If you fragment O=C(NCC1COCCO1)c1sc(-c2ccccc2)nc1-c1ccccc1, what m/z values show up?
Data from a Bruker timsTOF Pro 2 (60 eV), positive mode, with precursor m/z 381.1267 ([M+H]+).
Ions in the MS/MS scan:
mz:264.0489 ab:4 / mz:238.0696 ab:16 / mz:236.0541 ab:8 / mz:204.0816 ab:2 / mz:135.0270 ab:12 / mz:133.0112 ab:100 / mz:104.0500 ab:3 / mz:91.0547 ab:25 / mz:89.0390 ab:23
